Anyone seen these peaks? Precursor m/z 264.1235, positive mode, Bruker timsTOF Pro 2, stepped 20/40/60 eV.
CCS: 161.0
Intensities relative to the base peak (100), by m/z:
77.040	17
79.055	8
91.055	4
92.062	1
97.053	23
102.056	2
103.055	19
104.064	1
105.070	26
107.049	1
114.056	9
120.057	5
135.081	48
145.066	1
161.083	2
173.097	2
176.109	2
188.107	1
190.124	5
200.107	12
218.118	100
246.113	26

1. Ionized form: [M+H]+
2. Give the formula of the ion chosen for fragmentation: C14H18NO4+
3. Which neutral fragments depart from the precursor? H2O (water) to 246.113; CH2O2 (formic acid (or H2O + CO)) to 218.118
4. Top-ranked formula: C14H17NO4
5. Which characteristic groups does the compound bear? carboxylic acid; amide; benzene ring
6. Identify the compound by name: 1-[2-(2-ethylphenoxy)acetamido]cyclopropane-1-carboxylic acid
7. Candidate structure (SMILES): CCc1ccccc1OCC(=O)NC1(C(=O)O)CC1
